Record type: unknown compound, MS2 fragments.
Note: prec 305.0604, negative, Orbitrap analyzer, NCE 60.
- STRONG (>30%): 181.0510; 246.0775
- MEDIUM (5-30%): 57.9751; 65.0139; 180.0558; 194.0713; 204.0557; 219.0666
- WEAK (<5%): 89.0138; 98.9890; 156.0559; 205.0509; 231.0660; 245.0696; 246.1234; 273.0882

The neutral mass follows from [M-H]- as 305.0604 + 1.0073 = 306.0677 Da.
Exam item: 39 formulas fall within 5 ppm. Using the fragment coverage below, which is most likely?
C7H11F5N6S -3.0 ppm, 99%
C15H10N6S -3.6 ppm, 99%
C8H15N6O3PS +4.2 ppm, 93%
Tied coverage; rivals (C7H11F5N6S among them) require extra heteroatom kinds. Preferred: C15H10N6S, -3.6 ppm, RDBE 14.
Interpretation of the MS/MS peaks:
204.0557 C13H6N3-, loss of C2H3N3S
194.0713 C12H8N3-, loss of C3HN3S
Fragments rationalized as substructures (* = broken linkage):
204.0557 *c1cc(C)c(C#N)c2nc3ccccc3n12
194.0713 *c1cc(*)n2c(nc3ccccc32)c1C#N
Top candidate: 3-methyl-1-(1H-1,2,4-triazol-5-ylsulfanyl)pyrido[1,2-a]benzimidazole-4-carbonitrile, C15H10N6S, SMILES c1n[nH]c(Sc2cc(C)c(C#N)c3nc4ccccc4n23)n1
